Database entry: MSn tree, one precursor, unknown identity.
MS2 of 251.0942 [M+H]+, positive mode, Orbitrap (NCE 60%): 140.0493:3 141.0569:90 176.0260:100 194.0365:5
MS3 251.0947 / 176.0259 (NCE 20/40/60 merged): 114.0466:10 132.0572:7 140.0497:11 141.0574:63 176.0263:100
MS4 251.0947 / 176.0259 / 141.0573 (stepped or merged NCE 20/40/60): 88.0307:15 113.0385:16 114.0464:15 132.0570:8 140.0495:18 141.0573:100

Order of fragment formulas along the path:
C13H16ClN2O+, minus C3H9NO gives C10H7ClN+, minus Cl gives C10H7N+
- What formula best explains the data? C13H15ClN2O
- Enter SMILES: CC(O)CNCc1ccc(Cl)c2cccnc12
- Library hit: 1-{[(5-chloroquinolin-8-yl)methyl]amino}propan-2-ol
